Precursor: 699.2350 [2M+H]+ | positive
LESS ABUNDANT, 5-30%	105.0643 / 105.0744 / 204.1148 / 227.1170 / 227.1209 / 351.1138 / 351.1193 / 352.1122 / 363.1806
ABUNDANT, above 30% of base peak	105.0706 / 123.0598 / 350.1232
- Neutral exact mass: 349.1148
- What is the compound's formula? C18H20FNO3S
- Precursor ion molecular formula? C36H41F2N2O6S2+
- Identify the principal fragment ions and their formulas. 123.0598 C8H8F+
- What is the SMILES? Cc1cccc(CS(=O)(=O)CC(=O)NCc2ccc(C)c(F)c2)c1
- MS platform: Bruker timsTOF Pro 2
- Collision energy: stepped 20/40/60 eV
- CCS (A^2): 250.4
